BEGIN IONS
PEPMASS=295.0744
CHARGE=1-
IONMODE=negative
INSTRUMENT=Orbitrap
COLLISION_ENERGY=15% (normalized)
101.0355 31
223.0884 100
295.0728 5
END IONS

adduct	[M+Cl]-
formula	C15H16O4
rdbe	8
class	Dioxanes / 1,4-dioxanes
np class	Terpenoids / Sesquiterpenoids / Germacrane sesquiterpenoids
groups	lactone; furan; epoxide
smiles	CC1=CCCC23OC2C(OC3=O)c2c(C)coc2C1
name	Linderane
